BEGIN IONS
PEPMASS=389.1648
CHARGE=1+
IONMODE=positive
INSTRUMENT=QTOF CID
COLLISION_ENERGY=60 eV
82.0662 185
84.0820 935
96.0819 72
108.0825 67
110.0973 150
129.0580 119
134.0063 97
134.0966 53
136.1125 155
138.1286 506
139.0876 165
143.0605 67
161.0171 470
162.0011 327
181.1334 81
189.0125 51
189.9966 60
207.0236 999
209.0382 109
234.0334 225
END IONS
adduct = [M+H]+
precursor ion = C19H25N4O3S+
fragments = 234.0334 C10H8N3O2S+; 162.0011 C8H4NOS+; 161.0171 C8H5N2S+; 139.0876 C7H11N2O+; 138.1286 C9H16N+; 136.1125 C9H14N+; 84.0820 C5H10N+; 82.0662 C5H8N+
formula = C19H24N4O3S
groups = amide; tertiary amine; sulfonamide; benzene ring; pyridine; piperidine
smiles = NS(=O)(=O)c1cccc2c(C(=O)NC3CCN(CC4CC4)CC3)nccc12
